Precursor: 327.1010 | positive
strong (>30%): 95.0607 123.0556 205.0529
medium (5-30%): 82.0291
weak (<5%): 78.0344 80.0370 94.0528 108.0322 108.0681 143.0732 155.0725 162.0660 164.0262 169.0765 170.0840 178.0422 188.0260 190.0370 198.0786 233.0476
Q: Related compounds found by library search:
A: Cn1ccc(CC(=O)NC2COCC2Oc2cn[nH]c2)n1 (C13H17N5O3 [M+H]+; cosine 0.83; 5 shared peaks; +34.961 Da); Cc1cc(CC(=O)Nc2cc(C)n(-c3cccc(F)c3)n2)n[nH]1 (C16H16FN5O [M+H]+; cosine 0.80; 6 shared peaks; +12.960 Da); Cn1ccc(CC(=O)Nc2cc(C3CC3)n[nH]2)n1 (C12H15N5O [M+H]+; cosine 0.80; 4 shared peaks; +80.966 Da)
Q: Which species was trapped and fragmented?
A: [M+H]+
Q: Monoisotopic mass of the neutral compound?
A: 326.0934
Q: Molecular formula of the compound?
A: C17H15ClN4O
Q: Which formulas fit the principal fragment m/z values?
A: 205.0529 C11H10ClN2+; 170.0840 C11H10N2+; 123.0556 C6H7N2O+; 95.0607 C5H7N2+; 82.0291 C4H4NO+
Q: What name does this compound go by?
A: 5-{8-chloro-1H,2H,3H,4H-pyrazino[1,2-a]indole-2-carbonyl}-3-methylpyridazine
Q: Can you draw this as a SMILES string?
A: Cc1cc(C(=O)N2CCn3c(cc4cc(Cl)ccc43)C2)cnn1
Q: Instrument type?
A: Bruker timsTOF Pro 2
Q: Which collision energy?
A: 40 eV
Q: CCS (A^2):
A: 184.4
